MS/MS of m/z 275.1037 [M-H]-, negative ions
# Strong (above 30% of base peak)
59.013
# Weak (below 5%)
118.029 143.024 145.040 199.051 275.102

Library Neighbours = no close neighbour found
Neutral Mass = 276.1110
Candidate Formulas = C14H16N2O4 (-0.1 ppm), C12H18F2N2OS (+0.7 ppm), C8H17N6O3P (+3.6 ppm); 14 CHNOPSFCl formulas within 5 ppm
Formula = C14H16N2O4
Fragments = 118.029 C7H4NO-; 59.013 C2H3O2-
Class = Benzopyrans / 1-benzopyrans
Smiles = N#Cc1ccc2c(c1)C(N(O)C(C)=O)C(O)C(C)(C)O2
Instrument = Orbitrap ID-X
Collision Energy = NCE 15/20/60 merged
